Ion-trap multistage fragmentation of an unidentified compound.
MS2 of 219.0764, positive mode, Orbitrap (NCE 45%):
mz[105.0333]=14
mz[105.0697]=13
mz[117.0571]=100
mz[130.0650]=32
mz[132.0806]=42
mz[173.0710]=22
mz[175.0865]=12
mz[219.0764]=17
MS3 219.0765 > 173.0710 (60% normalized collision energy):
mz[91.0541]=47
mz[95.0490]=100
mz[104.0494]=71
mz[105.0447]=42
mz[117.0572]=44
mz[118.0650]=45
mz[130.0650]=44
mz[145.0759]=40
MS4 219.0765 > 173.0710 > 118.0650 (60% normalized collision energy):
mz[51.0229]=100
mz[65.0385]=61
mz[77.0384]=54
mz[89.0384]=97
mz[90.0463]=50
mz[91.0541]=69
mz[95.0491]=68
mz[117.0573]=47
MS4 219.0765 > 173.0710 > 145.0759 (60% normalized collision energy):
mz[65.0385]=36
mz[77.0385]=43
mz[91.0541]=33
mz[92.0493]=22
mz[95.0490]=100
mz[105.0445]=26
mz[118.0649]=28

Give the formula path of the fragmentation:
C11H11N2O3+ -(CH2O2)-> C10H9N2O+ -(C2HNO)-> C8H8N+
C11H11N2O3+ -(CH2O2)-> C10H9N2O+ -(CO)-> C9H9N2+
Adduct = [M+H]+
Formula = C11H10N2O3
Smiles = Cc1c[nH]c(=O)n1-c1ccc(C(=O)O)cc1
Name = 4-(5-methyl-2-oxo-2,3-dihydro-1H-imidazol-1-yl)benzoic acid
